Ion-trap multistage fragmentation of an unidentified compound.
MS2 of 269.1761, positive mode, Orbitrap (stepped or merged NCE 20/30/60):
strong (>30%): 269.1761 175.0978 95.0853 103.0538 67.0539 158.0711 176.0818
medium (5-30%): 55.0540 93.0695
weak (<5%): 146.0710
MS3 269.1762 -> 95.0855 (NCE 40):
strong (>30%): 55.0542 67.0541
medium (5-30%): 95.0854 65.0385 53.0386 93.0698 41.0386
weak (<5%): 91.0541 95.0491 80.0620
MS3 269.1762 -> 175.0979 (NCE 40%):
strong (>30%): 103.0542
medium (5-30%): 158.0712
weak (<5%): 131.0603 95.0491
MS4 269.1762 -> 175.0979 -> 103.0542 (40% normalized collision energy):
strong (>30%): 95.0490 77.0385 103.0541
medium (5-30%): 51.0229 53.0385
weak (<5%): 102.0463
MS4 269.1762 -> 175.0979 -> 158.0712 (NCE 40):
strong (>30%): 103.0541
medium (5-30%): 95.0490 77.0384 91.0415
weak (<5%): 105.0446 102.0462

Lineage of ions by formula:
C16H21N4+ -(C9H10N4)-> C7H11+
C16H21N4+ -(C7H10)-> C9H11N4+ -(H3N)-> C9H8N3+
{"adduct": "[M+H]+", "formula": "C16H20N4", "smiles": "c1ccc(-n2cnc(CNC3CC4CCC3C4)n2)cc1"}
